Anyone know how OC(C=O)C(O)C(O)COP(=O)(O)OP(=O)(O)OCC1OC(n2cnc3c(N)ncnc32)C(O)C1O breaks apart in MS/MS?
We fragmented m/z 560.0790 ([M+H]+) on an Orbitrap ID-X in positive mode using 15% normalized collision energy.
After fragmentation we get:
m/z (Th)	norm. int.
97.0280	3
136.0615	94
170.0804	2
232.0828	15
348.0705	100
428.0377	5
